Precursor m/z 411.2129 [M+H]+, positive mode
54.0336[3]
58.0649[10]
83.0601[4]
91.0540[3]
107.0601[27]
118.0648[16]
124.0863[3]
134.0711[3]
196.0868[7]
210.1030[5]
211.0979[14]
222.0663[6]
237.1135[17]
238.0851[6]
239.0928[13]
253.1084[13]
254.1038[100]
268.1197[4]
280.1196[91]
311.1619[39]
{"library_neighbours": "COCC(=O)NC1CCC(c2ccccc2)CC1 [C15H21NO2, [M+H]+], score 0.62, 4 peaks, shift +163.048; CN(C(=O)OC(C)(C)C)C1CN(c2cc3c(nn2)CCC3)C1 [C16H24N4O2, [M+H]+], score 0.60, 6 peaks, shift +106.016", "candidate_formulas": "C26H28F2O2 (-0.3 ppm), C21H26N6O3 (-2.5 ppm), C20H34Cl2F2N2 (-2.7 ppm), C13H28ClFN10O2 (-3.2 ppm), C21H31FN2O3S (+4.1 ppm); 46 CHNOPSFCl formulas within 5 ppm", "formula": "C21H26N6O3", "fragments": "311.1619 C16H19N6O+; 280.1196 C15H14N5O+; 254.1038 C13H12N5O+", "rdbe": "12", "smiles": "CN(CCNc1ccc2ncc(-c3ccc(C(N)=O)cc3)n2n1)C(=O)OC(C)(C)C", "instrument": "Orbitrap ID-X", "collision_energy": "60% (normalized)"}
